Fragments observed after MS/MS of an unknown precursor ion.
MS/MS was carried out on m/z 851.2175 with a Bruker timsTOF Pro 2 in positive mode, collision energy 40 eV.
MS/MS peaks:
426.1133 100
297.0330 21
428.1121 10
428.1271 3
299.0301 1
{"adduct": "[2M+H]+", "precursor_ion": "C42H39N6O10S2+", "formula": "C21H19N3O5S", "groups": "carboxylic acid; amide; benzene ring; piperidine; thiophene", "name": "1-{4-[5-(thiophen-2-yl)-1,3-oxazole-4-amido]benzoyl}piperidine-4-carboxylic acid", "smiles": "O=C(Nc1ccc(C(=O)N2CCC(C(=O)O)CC2)cc1)c1ncoc1-c1cccs1"}
